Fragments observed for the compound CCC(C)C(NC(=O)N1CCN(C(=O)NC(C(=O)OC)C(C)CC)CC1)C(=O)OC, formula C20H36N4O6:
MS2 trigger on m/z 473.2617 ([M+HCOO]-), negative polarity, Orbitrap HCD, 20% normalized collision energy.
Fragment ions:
44.998:100[CHO2-] 224.139:9 256.165:21
